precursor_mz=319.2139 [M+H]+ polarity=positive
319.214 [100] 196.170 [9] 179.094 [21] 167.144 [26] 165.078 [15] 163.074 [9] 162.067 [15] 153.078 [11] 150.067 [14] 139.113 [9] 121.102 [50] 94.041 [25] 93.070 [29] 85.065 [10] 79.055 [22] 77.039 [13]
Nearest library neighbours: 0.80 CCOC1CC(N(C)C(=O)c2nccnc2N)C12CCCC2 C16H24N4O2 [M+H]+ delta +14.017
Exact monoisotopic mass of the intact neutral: 318.2056
Formulas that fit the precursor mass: C17H26N4O2 (+3.3 ppm), C12H27ClN8 (+6.0 ppm), C10H23FN10O (+8.1 ppm); 14 CHNOPSFCl formulas within 10 ppm
Provide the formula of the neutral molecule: C17H26N4O2
Compound: 3-amino-N-{3-ethoxyspiro[3.5]nonan-1-yl}-N-methylpyrazine-2-carboxamide
Inferred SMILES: c1(C(=O)N(C)C2CC(OCC)C23CCCCC3)nccnc1N
Instrument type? Bruker timsTOF Pro 2
Which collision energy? 20/40/60 eV combined
Collision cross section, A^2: 184.7
